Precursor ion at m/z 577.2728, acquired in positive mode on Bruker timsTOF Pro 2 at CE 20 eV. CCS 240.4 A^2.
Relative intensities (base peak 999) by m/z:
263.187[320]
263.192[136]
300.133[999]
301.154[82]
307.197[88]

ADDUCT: [2M+Na]+
NEUTRAL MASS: 277.1426
FORMULA: C14H19N3O3
